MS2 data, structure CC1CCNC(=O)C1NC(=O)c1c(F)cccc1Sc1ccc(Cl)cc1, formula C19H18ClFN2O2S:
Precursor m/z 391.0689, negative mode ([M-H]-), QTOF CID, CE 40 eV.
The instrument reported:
142.971  13
142.973  5
153.066  100
201.015  7
236.992  19
236.997  10
